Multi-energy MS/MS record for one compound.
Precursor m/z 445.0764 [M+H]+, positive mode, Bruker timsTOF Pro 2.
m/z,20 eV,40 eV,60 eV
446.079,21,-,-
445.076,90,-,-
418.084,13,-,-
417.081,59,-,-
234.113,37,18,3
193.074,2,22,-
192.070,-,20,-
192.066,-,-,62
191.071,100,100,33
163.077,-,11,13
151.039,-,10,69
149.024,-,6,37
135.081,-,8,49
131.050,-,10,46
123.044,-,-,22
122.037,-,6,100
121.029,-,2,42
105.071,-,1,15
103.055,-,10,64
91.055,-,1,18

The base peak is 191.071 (C11H11O3+) when the collision energy is low and 122.037 (C7H6O2+) when it is high.
Fragments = 417.081 C20H22BrN2O3+; 234.113 C13H16NO3+; 192.066 C10H10NO3+; 191.071 C11H11O3+; 163.077 C10H11O2+; 151.039 C8H7O3+; 149.024 C8H5O3+; 135.081 C9H11O+
Formula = C21H21BrN2O4
Smiles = c1(Br)ccc(C2C(=O)NCCN2C(=O)c2ccc(OCC=C)c(OC)c2)cc1
